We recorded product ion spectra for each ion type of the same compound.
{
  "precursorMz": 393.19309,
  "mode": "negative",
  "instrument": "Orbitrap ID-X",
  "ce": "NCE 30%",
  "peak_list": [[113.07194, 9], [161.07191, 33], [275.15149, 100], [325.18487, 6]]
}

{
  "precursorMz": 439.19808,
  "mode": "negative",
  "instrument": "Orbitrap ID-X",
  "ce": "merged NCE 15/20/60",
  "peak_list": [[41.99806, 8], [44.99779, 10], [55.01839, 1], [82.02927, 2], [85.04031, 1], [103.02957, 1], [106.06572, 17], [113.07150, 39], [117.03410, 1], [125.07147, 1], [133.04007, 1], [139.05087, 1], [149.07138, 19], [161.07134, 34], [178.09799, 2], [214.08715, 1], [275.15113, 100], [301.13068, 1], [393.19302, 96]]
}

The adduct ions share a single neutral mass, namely 394.2004 from 393.19309 as [M-H]-, 394.1999 from 439.19808 as [M+HCOO]-.
Formula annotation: C22H26N4O3. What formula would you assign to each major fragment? from the [M-H]- precursor, 275.15149 C14H19N4O2-, 161.07191 C9H9N2O-, 113.07194 C5H9N2O-. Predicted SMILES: O=C(CCNC(=O)C1CCCN1C(=O)Cc1ccccc1)NCc1cccnc1.
